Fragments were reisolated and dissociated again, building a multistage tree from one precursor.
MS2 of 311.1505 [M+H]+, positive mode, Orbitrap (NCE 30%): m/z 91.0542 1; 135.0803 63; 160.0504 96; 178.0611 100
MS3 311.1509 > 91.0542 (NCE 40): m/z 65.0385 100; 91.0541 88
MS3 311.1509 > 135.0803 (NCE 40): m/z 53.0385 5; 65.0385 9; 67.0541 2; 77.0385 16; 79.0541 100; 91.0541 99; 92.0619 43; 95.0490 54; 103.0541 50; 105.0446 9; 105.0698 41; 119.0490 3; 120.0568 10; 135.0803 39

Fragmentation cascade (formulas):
C17H19N4O2+ -(C10H12N4O2)-> C7H7+
C17H19N4O2+ -(C8H8N4O)-> C9H11O+
1. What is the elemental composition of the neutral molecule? C17H18N4O2
2. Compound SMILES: COc1cc(C)cc(CNC(=O)c2cnn3ccc(C)nc23)c1
